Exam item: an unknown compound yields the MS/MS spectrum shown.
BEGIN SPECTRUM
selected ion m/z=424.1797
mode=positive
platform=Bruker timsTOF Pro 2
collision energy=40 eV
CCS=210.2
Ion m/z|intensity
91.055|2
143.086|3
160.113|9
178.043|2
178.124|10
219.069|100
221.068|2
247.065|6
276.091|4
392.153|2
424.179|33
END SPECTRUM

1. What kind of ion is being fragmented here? [M+H]+
2. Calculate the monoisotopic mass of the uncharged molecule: 423.1714
3. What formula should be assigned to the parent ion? C24H27ClN3O2+
4. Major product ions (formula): 276.091 C14H15ClN3O+; 247.065 C13H12ClN2O+; 219.069 C12H12ClN2+; 178.124 C11H16NO+; 160.113 C11H14N+
5. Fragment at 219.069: C12H12ClN2+
6. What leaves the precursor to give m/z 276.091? C10H12O
7. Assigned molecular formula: C24H26ClN3O2
8. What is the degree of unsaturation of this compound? 13
9. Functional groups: amide; alcohol; benzene ring; pyrrolidine; pyrazole; aryl chloride
10. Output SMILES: c1cc(-n2nc(C)c(CC(=O)N3CCC(CO)(c4ccccc4)C3)c2C)ccc1Cl
